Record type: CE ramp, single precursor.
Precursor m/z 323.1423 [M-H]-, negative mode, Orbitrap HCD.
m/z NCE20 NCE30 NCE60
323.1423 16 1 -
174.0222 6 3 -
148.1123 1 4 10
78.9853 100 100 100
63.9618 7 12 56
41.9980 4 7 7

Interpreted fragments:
78.9853 CH3O2S-; 63.9618 O2S-
Top-ranked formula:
C16H24N2O3S
Identify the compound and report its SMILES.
CC(C)(C)c1ccc(NC(=O)N2CCC(S(C)(=O)=O)C2)cc1
